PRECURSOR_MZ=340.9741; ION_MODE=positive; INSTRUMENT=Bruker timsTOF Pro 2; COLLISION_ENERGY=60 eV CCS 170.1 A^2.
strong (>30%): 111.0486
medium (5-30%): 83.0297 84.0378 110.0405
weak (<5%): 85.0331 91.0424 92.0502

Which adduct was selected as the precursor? [M+H]+
Neutral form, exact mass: 339.9659
So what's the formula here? C13H7BrF2N2O2
Determine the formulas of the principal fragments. 110.0405 C6H5FN+
Which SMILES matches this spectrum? O=c1oc2cc(F)c(Br)cc2n1Cc1cncc(F)c1
Assigned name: 5-bromo-6-fluoro-3-[(5-fluoropyridin-3-yl)methyl]-2,3-dihydro-1,3-benzoxazol-2-one
